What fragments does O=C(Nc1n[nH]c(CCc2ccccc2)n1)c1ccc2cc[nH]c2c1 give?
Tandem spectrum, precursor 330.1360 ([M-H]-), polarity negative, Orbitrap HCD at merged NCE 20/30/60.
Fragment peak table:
83.0359; I=2 | 96.0437; I=42 | 116.0499; I=18 | 118.0658; I=4 | 122.0230; I=8 | 134.0966; I=64 | 167.1182; I=10 | 187.0976; I=100 | 195.1124; I=67 | 213.0768; I=12 | 330.1341; I=54
